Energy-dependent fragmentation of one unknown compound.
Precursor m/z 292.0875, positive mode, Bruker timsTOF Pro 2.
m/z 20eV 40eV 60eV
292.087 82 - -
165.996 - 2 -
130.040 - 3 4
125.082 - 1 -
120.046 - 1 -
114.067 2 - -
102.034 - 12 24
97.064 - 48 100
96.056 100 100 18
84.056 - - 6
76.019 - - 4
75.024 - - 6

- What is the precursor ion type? [M+H]+
- What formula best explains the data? C12H13N5O2S
- Title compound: 3-cyano-N-methyl-N-[(3-methyl-1H-1,2,4-triazol-5-yl)methyl]benzene-1-sulfonamide
- Resolved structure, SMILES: Cc1n[nH]c(CN(C)S(=O)(=O)c2cccc(C#N)c2)n1
